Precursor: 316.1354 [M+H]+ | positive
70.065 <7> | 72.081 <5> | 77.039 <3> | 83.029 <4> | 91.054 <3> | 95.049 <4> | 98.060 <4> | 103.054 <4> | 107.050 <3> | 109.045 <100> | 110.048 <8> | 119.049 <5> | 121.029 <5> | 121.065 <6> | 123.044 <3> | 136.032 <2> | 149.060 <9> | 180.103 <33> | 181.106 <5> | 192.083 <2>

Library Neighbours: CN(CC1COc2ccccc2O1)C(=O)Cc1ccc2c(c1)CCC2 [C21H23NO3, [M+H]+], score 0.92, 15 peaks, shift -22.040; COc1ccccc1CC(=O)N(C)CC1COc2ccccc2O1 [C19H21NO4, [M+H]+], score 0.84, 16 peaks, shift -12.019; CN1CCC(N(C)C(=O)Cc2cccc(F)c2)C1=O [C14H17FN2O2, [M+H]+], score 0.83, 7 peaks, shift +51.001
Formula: C18H18FNO3
Precursor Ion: C18H19FNO3+
Diagnostic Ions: 109.045 = fluorobenzyl; 91.054 = benzyl/tropylium
Name: N-[(2,3-dihydro-1,4-benzodioxin-2-yl)methyl]-2-(3-fluorophenyl)-N-methylacetamide
Smiles: CN(CC1COc2ccccc2O1)C(=O)Cc1cccc(F)c1
Instrument: Bruker timsTOF Pro 2
Collision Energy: 40 eV
Ccs: 167.4
